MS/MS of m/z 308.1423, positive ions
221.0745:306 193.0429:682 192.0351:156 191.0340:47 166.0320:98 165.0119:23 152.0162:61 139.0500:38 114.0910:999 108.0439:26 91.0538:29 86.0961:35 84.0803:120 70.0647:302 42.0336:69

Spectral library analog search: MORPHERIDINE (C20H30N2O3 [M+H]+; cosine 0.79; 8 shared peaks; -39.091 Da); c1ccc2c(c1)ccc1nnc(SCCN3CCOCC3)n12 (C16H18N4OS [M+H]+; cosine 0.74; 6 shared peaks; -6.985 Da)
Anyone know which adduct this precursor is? [M+H]+
Candidate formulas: C15H21N3O2S (-1.4 ppm), C9H20F3N3O5 (-1.6 ppm), C8H21N9S2 (-3.6 ppm); 15 CHNOPSFCl formulas within 5 ppm
Chemical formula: C15H21N3O2S
Determine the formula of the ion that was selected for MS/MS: C15H22N3O2S+
Assigned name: 6-ethoxy-N-(2-morpholinoethyl)benzo[d]thiazol-2-amine
Which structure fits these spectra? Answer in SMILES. CCOc1ccc2nc(NCCN3CCOCC3)sc2c1
Instrument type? Orbitrap ID-X
Collision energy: NCE 60
